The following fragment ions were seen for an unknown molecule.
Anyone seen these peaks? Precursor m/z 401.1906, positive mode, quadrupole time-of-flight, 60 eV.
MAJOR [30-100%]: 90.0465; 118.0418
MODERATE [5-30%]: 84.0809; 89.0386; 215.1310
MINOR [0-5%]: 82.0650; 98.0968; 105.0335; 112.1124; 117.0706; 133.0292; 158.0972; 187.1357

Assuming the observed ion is [M+H]+, M is 401.1906 - 1.0073 = 400.1833 Da.
Got 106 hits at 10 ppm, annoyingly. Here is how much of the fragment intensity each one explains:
C18H28N2O8 -3.1 ppm, 100%
C22H28N2O3S +3.1 ppm, 100%
C14H24N8O6 +3.6 ppm, 100%
No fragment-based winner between C22H28N2O3S and C18H28N2O8; C22H28N2O3S is assigned (+3.1 ppm, RDBE 10).
Sub-formulas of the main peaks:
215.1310 C14H17NO+, loss of C8H12NO2S
118.0418 C8H6O+, loss of C14H23N2O2S
112.1124 C7H14N+, loss of C15H15NO3S
90.0465 C7H6+, loss of C15H23N2O3S
89.0386 C7H5+, loss of C15H24N2O3S
84.0809 C5H10N+, loss of C17H19NO3S
Pieces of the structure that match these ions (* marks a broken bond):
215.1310 *Cc1ccc(C(=O)N(C)CC2(*)CCC2)cc1
118.0418 *Cc1ccc(C(*)=O)cc1
112.1124 *CC1(N(C)C)CCC1
90.0465 *Cc1ccc(*)cc1
Assigned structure CN(CC1(N(C)C)CCC1)C(=O)c1ccc(CS(=O)(=O)c2ccccc2)cc1; molecular formula C22H28N2O3S.
